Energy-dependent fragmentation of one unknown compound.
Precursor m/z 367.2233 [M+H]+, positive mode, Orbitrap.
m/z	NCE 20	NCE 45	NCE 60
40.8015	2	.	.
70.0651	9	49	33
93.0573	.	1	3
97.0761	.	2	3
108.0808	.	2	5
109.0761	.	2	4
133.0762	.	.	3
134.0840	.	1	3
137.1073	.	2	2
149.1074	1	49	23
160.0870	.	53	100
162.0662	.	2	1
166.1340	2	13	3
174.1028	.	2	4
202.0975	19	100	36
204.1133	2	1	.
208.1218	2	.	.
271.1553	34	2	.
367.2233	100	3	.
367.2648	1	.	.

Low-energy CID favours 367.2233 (C20H27N6O+), whereas high-energy CID favours 160.0870 (C9H10N3+).
Label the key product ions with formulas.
271.1553 C15H19N4O+, 202.0975 C11H12N3O+, 166.1340 C9H16N3+, 160.0870 C9H10N3+, 149.1074 C9H13N2+, 70.0651 C4H8N+
Formula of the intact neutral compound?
C20H26N6O
Compound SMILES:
Cc1nc2ccnn2c(C)c1CCC(=O)N1CCCC1c1c(C)n[nH]c1C
